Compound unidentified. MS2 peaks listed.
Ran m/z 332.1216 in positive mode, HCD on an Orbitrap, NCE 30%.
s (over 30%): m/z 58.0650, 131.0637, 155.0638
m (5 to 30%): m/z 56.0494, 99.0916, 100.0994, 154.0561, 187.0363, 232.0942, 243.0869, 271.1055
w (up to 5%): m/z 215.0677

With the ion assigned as [M+H]+, the free molecule has mass 332.1216 - 1.0073 = 331.1143.
5 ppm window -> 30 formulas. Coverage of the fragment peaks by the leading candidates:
C20H17N3S 0.0 ppm, 86%
C12H18F5N3S +0.5 ppm, 86%
C10H15F2N9S +1.2 ppm, 86%
C12H21N5O2S2 +2.0 ppm, 97%
A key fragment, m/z 232.0942, matches C9H18N3S2+ derived from C12H21N5O2S2 and has no counterpart in C20H17N3S.
With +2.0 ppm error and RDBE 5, C12H21N5O2S2 fits the fragments better than the alternatives.
Fragment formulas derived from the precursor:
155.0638 C7H11N2S+, loss of C5H11N3O2S
154.0561 C7H10N2S+, loss of C5H12N3O2S
131.0637 C5H11N2S+, loss of C7H11N3O2S
100.0994 C5H12N2+, loss of C7H10N3O2S2
58.0650 C3H8N+, loss of C9H14N4O2S2; dimethyliminium
Portions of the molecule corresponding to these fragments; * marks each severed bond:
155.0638 *Cc1csc(CN(C)C)n1
154.0561 *Cc1csc(CN(C)C)n1
131.0637 *C=C(NC)NCCS*
100.0994 *C=C(NC)NCC*
The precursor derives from Axid Ar (C12H21N5O2S2), SMILES C(c1nc(CSCCNC(=C[N+](=O)[O-])NC)cs1)N(C)C.
